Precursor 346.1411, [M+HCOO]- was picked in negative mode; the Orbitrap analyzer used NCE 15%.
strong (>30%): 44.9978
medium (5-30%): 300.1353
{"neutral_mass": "301.1426", "formula": "C16H19N3O3", "rdbe": "9", "groups": "methoxy, urea, benzene ring, pyridine, morpholine", "smiles": "COc1cc(CNC(=O)N2CCOCC2)c2ccccc2n1"}
